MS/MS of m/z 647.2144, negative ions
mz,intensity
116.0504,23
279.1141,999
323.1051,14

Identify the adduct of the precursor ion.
[2M-H]-
Formula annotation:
C18H16N2O4
Molecular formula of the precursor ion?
C36H31N4O8-
For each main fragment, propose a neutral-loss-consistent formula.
279.1141 C17H15N2O2-
Which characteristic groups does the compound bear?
carboxylic acid, amide, methoxy, benzene ring, indole
Structure, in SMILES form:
COc1ccc(C(NC(=O)c2cc3ccccc3[nH]2)C(=O)O)cc1
MS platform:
Bruker timsTOF Pro 2
Which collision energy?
40 eV
CCS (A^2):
256.3
